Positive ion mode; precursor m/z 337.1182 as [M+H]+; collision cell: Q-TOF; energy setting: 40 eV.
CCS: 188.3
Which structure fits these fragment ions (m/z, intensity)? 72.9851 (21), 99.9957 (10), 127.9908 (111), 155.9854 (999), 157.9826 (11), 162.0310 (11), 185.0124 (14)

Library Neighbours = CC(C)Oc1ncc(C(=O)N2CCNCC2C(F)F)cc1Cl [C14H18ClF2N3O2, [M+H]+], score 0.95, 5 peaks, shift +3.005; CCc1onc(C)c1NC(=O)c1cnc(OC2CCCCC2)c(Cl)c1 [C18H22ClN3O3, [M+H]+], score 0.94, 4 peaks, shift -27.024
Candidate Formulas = C12H16N8O2S (-2.3 ppm), C14H17ClN6O2 (+2.3 ppm), C14H16F4N2O3 (+3.6 ppm); 83 CHNOPSFCl formulas within 10 ppm
Formula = C14H17ClN6O2
Smiles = c1c(C(=O)NCc2nnn[nH]2)cnc(OC2CCCCC2)c1Cl
